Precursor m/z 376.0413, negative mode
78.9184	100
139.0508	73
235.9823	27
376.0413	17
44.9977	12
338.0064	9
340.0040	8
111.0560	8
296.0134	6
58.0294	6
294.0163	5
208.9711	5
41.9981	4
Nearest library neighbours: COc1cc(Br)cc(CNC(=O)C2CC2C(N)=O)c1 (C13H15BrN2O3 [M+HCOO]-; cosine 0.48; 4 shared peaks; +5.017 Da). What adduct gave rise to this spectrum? [M-H]-. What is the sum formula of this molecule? C15H16BrN5O2. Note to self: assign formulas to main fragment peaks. 235.9823 C9H7BrN3-; 139.0508 C6H7N2O2-; 78.9184 Br-. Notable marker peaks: 78.9184 = bromide, 41.9981 = cyanate. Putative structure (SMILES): c1c(NC(=O)NC2CCN(C)C2=O)cnn1-c1ccccc1Br. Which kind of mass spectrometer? Orbitrap ID-X. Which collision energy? NCE 20%.
